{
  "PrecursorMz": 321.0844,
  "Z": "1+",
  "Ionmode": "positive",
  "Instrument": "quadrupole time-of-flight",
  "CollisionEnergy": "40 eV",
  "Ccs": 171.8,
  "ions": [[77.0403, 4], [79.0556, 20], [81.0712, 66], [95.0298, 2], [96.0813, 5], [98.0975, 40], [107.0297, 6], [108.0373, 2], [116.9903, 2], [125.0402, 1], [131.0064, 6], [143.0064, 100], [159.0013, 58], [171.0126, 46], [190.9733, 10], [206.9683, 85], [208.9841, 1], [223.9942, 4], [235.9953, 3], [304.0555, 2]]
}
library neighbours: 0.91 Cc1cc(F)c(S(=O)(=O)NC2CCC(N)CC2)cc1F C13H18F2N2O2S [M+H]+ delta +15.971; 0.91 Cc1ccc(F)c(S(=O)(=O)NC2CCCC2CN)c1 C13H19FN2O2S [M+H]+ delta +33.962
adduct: [M+H]+
candidate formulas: C15H22Cl2OS (+0.9 ppm), C14H16N4OS2 (+1.8 ppm), C13H18ClFN2O2S (+3.0 ppm), C16H14F2N2OS (-7.4 ppm); 81 CHNOPSFCl formulas within 10 ppm
formula: C13H18ClFN2O2S
fragments: 206.9683 C7H5ClFO2S+; 143.0064 C7H5ClF+; 81.0712 C6H9+
smiles: Cc1cc(S(=O)(=O)NC2CCCCC2N)c(Cl)cc1F
